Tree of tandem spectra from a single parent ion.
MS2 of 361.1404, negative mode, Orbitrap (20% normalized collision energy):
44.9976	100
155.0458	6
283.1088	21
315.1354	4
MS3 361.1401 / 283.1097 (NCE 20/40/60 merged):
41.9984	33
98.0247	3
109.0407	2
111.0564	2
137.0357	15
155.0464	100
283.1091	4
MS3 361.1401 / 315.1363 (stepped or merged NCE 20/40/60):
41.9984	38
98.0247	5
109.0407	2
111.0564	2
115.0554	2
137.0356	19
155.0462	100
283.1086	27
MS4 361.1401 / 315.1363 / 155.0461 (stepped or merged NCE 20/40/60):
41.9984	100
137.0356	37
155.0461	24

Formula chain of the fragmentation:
C18H21N2O6-, minus C2H6O3 gives C16H15N2O3-
C18H21N2O6-, minus CH2O2 gives C17H19N2O4-, minus C11H12O gives C6H7N2O3-
1. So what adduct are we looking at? [M+HCOO]-
2. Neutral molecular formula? C17H20N2O4
3. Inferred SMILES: COC1(CNC(=O)CN2C(=O)CCC2=O)Cc2ccccc2C1
